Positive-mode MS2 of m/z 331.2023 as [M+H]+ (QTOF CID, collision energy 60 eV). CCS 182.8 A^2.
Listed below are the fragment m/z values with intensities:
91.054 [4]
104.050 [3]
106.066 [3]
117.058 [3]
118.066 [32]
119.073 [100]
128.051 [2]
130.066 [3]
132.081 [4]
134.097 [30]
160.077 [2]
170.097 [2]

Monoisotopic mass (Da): 330.1943. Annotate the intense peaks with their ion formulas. 134.097 C9H12N+, 132.081 C9H10N+, 119.073 C8H9N+, 118.066 C8H8N+, 91.054 C7H7+. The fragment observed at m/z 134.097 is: C9H12N+. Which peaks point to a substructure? 91.054 = benzyl/tropylium. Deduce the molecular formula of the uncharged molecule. C19H26N2O3. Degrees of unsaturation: 8. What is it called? 1-(2-ethylphenyl)-5-oxo-N-[1-(oxolan-2-yl)ethyl]pyrrolidine-3-carboxamide. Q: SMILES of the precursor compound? CCc1ccccc1N1CC(C(=O)NC(C)C2CCCO2)CC1=O.
